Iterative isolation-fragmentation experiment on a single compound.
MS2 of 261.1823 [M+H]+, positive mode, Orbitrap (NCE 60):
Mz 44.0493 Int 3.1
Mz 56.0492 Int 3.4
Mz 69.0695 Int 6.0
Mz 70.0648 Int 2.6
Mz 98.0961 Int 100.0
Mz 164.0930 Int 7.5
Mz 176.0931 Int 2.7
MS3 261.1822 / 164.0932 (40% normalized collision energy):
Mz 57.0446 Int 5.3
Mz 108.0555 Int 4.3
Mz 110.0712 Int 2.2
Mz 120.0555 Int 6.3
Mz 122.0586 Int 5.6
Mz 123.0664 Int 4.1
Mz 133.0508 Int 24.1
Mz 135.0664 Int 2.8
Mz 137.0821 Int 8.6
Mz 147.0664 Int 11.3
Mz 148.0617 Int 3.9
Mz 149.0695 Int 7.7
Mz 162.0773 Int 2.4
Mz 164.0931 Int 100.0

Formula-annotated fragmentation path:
C13H21N6+, minus C6H11N gives C7H10N5+
Molecular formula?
C13H20N6
2D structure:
C1CC(CN(C)c2ncnc3c2cnn3C)CCN1
